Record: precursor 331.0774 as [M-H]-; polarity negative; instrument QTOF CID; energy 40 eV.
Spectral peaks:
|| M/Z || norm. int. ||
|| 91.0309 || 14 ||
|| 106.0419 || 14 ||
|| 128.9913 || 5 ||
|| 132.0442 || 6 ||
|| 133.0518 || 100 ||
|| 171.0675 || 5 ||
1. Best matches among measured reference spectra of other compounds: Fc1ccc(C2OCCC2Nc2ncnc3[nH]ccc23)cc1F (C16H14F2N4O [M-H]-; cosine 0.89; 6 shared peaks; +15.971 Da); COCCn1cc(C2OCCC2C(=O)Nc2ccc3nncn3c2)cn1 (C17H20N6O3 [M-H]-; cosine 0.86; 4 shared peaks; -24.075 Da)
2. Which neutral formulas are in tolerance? C16H14ClFN4O (+2.0 ppm), C19H13ClN4 (+5.4 ppm), C21H16O2S (-7.3 ppm), C19H10F2N4 (-8.1 ppm); 85 CHNOPSFCl formulas within 10 ppm
3. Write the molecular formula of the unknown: C16H14ClFN4O
4. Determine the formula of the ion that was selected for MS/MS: C16H13ClFN4O-
5. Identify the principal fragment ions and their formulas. 171.0675 C9H7N4-; 133.0518 C6H5N4-; 128.9913 C6H3ClF-
6. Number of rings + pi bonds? 11
7. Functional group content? benzene ring; pyrimidine; aryl fluoride; aryl chloride
8. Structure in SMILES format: Fc1cc(C2OCCC2Nc2ncnc3[nH]ccc23)ccc1Cl
